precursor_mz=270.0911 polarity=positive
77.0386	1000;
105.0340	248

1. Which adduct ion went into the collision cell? [M+H]+
2. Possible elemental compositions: C11H12F5NO (-0.3 ppm), C9H9F2N7O (+0.6 ppm), C11H15N3O3S (+1.5 ppm), C6H10F3N7O2 (-3.7 ppm), C11H15F4NS (-8.6 ppm); 27 CHNOPSFCl formulas within 10 ppm
3. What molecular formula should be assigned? C11H15N3O3S
4. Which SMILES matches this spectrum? O=S(N)(=O)N1CCN(C(=O)c2ccccc2)CC1
5. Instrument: Bruker timsTOF Pro 2
6. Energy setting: 60 eV
7. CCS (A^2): 156.1
